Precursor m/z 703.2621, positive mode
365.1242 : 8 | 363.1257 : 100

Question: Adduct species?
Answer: [2M+Na]+
Question: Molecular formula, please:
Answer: C18H20N4OS
Question: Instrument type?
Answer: Bruker timsTOF Pro 2
Question: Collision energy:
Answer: 20 eV
Question: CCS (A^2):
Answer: 260.1
